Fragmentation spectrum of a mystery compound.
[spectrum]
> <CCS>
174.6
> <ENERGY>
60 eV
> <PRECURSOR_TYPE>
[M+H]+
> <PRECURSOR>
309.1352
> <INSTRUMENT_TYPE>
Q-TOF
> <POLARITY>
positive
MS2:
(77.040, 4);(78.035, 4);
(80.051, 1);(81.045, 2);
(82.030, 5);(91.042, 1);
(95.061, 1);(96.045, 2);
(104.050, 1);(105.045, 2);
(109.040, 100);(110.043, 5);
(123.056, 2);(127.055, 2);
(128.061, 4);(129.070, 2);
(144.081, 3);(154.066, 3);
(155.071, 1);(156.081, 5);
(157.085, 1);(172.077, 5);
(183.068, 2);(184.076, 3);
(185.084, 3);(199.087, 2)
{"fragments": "185.084 C10H9N4+, 184.076 C12H10NO+, 172.077 C11H10NO+, 156.081 C11H10N+, 154.066 C11H8N+, 109.040 C5H5N2O+, 78.035 C5H4N+, 77.040 C6H5+", "formula": "C17H16N4O2", "groups": "amide, benzene ring, pyridine, pyrazole", "smiles": "Cn1cc(C(=O)NCc2ccnc(Oc3ccccc3)c2)cn1"}
